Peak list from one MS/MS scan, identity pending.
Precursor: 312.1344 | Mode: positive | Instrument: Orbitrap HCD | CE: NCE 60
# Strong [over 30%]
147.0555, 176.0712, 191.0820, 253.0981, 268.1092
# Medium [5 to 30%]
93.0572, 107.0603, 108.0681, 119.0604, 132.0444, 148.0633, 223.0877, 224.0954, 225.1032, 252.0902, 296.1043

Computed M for [M+H]+: 312.1344 - 1.0073 = 311.1271
Candidates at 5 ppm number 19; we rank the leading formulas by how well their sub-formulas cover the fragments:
C17H17N3O3 +0.4 ppm, 100%
C12H18ClN7O +3.2 ppm, 97%
C11H18N7O2P +3.7 ppm, 97%
C14H18FN3O4 -3.2 ppm, 91%
The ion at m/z 296.1043 discriminates the candidates: C17H17N3O3 gives C16H14N3O3+, while C12H18ClN7O offers no subformula.
The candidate C17H17N3O3 wins on explained fragment intensity; error +0.4 ppm, RDBE 11.
Assigned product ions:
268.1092 C15H14N3O2+, loss of C2H4O
253.0981 C15H13N2O2+, loss of C2H5NO
224.0954 C14H12N2O+, loss of C3H6NO2
191.0820 C10H11N2O2+, loss of C7H7NO
176.0712 C10H10NO2+, loss of C7H8N2O
147.0555 C8H7N2O+, loss of C9H11NO2
119.0604 C7H7N2+, loss of C10H11NO3
Cleaved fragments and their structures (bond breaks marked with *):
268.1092 *NN=C(c1ccc(N)cc1)c1cc(OC)c(OC)cc1*
253.0981 *N=C(c1ccc(N)cc1)c1cc(OC)c(OC)cc1*
119.0604 *N=C(*)c1ccc(N)cc1
State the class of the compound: Organoheterocyclic compounds > Benzodiazepines
On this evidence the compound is CFM-2 (C17H17N3O3), SMILES COc1cc2c(cc1OC)C(c1ccc(N)cc1)=NNC(=O)C2.
